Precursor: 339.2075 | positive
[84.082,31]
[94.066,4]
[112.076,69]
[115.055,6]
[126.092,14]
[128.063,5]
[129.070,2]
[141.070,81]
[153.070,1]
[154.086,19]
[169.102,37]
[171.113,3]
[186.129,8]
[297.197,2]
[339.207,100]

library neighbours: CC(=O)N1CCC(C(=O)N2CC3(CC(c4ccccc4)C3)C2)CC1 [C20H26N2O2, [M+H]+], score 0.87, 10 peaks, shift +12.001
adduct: [M+H]+
candidate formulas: C21H26N2O2 (+2.4 ppm), C16H32FO4P (-5.9 ppm), C16H24F2N6 (-8.4 ppm); 30 CHNOPSFCl formulas within 10 ppm
formula: C21H26N2O2
fragments: 169.102 C13H13+, 141.070 C11H9+, 112.076 C6H10NO+
smiles: CC(=O)N1CCC(C(=O)NC(C)Cc2ccc3ccccc3c2)CC1
instrument: Bruker timsTOF Pro 2
collision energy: stepped 20/40/60 eV
ccs: 173.2
